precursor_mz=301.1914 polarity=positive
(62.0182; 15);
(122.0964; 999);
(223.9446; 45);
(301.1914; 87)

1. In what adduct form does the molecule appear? [M+H]+
2. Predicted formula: C18H24N2O2
3. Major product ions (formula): 122.0964 C8H12N+
4. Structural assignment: CC(C)Oc1ccc(NC(=O)C(C(C)C)n2cccc2)cc1
5. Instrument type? Orbitrap ID-X
6. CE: NCE 20%
